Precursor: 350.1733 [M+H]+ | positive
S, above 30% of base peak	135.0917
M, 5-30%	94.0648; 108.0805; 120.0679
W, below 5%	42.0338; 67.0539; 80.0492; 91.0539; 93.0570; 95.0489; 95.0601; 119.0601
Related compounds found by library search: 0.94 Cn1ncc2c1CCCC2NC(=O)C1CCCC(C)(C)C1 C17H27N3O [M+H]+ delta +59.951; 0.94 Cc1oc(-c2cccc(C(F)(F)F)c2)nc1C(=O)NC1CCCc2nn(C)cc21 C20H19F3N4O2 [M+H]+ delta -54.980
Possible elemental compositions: C15H28FN3OS2 (+0.7 ppm), C16H28ClNO5 (+1.2 ppm), C17H24ClN5O (-2.6 ppm); 23 CHNOPSFCl formulas within 5 ppm
Neutral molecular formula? C17H24ClN5O
Precursor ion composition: C17H25ClN5O+
Which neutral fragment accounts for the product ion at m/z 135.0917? C9H14ClN3O
Annotated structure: Cn1cc(CNC2CC(Cn3cc(Cl)cn3)CC2O)c(C2CC2)n1
MS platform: Orbitrap ID-X
CE: merged NCE 15/20/60
